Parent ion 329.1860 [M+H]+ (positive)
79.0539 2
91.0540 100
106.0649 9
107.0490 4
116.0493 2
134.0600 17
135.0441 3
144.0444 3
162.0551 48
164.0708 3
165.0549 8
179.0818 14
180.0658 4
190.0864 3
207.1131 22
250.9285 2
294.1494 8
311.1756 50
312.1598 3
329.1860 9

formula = C19H24N2O3
fragments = 311.1756 C19H23N2O2+, 162.0551 C9H8NO2+, 91.0540 C7H7+
diagnostic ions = 91.0540 = benzyl/tropylium
class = Benzenoids > Benzene and substituted derivatives > Benzoic acids and derivatives
smiles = CC(CCc1ccccc1)NCC(O)c1ccc(O)c(C(N)=O)c1
name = labetalol
instrument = Orbitrap ID-X
collision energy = stepped or merged NCE 15/20/60
